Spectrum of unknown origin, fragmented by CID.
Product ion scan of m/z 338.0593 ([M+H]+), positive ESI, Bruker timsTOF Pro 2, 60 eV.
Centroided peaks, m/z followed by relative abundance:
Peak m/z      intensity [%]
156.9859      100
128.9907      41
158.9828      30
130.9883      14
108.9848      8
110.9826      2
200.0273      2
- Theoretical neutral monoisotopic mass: 337.0517
- Parent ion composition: C16H14ClFNO4+
- What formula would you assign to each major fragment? 156.9859 C7H3ClFO+, 128.9907 C6H3ClF+
- Fragment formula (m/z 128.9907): C6H3ClF+
- Mass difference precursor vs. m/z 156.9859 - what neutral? C9H11NO3
- Elemental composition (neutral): C16H13ClFNO4
- Index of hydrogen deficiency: 10
- Which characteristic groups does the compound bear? amide; benzene ring; aryl fluoride; aryl chloride
- Identify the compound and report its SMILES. O=C(NCCOc1ccc2c(c1)OCO2)c1c(F)cccc1Cl
